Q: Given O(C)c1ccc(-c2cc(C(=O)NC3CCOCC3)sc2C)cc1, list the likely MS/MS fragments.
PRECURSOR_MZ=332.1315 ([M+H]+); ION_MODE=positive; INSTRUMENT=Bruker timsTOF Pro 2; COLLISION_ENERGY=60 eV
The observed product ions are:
mz,intensity
159.0814,100
146.0733,98
131.0499,38
188.0300,37
160.0350,23
103.0553,22
144.0577,21
231.0481,19
171.0273,17
187.0219,14
116.0633,12
115.0552,12
